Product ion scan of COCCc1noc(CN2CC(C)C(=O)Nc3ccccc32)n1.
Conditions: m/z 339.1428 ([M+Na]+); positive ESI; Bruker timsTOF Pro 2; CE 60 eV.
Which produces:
strong: 133.077 [C8H9N2+]. medium: 95.049 / 184.075 / 92.050 [C6H6N+] / 132.067 / 149.024 / 119.062 [C7H7N2+] / 169.081 / 169.074 [C9H10N2Na+] / 162.088 / 169.078 [C11H9N2+] / 121.028 / 144.069 [C9H8N2+] / 143.078 / 183.094. weak: 145.077 [C9H9N2+].
Collision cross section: 173.2
